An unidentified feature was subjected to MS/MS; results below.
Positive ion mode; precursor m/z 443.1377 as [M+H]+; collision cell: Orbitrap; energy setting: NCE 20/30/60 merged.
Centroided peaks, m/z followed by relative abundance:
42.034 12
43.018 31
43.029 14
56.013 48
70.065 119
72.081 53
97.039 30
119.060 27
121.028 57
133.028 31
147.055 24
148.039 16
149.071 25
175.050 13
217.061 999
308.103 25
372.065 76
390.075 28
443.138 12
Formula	C21H22N4O5S
Smiles	Cc1nc(COc2ccc(C(=O)Nc3ccc(S(=O)(=O)N(C)C4CC4)cc3)cc2)no1
